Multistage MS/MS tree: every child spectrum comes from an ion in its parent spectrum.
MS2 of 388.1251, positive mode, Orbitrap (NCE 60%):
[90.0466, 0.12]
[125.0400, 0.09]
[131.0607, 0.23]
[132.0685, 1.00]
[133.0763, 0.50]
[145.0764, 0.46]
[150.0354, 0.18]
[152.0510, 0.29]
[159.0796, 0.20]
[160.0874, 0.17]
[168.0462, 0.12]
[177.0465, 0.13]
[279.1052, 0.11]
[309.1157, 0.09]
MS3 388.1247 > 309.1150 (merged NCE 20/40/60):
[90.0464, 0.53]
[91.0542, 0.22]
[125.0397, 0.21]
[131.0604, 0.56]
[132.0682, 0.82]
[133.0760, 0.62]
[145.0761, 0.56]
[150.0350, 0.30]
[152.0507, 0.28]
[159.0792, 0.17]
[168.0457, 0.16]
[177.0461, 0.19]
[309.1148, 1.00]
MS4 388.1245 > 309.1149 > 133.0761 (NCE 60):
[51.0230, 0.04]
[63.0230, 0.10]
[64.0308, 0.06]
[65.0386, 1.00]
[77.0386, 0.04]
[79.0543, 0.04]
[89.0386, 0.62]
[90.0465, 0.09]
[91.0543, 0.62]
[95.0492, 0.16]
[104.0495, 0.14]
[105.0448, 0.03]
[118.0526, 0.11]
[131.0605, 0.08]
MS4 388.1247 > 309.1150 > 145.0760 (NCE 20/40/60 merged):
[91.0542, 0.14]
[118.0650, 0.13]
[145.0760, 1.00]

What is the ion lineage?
C18H19FN5O2S+ -(CH5NOS)-> C17H14FN4O+
Q: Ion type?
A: [M+H]+
Q: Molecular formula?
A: C18H18FN5O2S
Q: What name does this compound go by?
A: Atuveciclib
Q: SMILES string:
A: COc1cc(F)ccc1-c1ncnc(Nc2cccc(CS(C)(=N)=O)c2)n1
